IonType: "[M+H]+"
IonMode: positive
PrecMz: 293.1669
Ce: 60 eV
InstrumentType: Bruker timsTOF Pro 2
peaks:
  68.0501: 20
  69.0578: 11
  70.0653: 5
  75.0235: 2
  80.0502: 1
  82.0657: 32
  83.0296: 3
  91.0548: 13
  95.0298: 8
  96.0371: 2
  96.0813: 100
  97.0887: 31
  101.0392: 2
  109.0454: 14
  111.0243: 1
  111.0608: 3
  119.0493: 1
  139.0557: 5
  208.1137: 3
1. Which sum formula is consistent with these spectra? C16H21FN2O2
2. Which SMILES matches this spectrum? O=C(NC1CC1)C1CCCN1CCOc1ccccc1F
